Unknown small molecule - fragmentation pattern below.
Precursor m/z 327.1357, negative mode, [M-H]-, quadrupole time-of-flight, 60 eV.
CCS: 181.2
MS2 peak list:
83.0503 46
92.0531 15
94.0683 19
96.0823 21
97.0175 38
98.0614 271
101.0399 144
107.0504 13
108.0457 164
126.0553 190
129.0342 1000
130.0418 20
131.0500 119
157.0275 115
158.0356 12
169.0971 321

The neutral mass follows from [M-H]- as 327.1357 + 1.0073 = 328.1430 Da.
10 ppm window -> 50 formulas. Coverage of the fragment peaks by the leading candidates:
C15H21FN2O5 -1.4 ppm, 99%
C18H20N2O4 +2.0 ppm, 99%
C12H21N6O3P +5.2 ppm, 99%
Result: C18H20N2O4 (+2.0 ppm, RDBE 10). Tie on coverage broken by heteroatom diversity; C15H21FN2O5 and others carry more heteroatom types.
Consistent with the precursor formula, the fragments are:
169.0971 C8H13N2O2-, loss of C10H6O2
131.0500 C9H7O-, loss of C9H12N2O3
129.0342 C9H5O-, loss of C9H14N2O3
126.0553 C6H8NO2-, loss of C12H11NO2
108.0457 C6H6NO-, loss of C12H13NO3
101.0399 C8H5-, loss of C10H14N2O4
98.0614 C5H8NO-, loss of C13H11NO3
97.0175 C4H3NO2-, loss of C14H16NO2
83.0503 C5H7O-, loss of C13H12N2O3
Rough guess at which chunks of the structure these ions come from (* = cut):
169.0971 *N1CC2COCCC2(C(N)=O)C1
131.0500 *Cc1cc2ccccc2o1
129.0342 *Cc1cc2ccccc2o1
126.0553 *C1COCCC1(*)C(N)=O
Match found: C18H20N2O4 / NC(=O)C12CCOCC1CN(C(=O)Cc1cc3ccccc3o1)C2
